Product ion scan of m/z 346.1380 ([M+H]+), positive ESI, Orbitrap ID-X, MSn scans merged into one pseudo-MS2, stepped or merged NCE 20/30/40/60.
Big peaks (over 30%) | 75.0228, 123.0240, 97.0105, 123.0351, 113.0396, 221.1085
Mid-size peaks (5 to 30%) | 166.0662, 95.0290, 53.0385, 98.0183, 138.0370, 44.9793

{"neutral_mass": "345.1311", "candidate_formulas": "C16H22F2NO3P (+0.5 ppm), C18H20FN3OS (-1.1 ppm), C20H24ClNS (-3.1 ppm), C13H23N5O2S2 (+4.1 ppm); 30 CHNOPSFCl formulas within 5 ppm", "formula": "C18H20FN3OS", "smiles": "O=C(c1ccc(F)cc1)N1CCN(Cc2nc(C3CC3)cs2)CC1"}
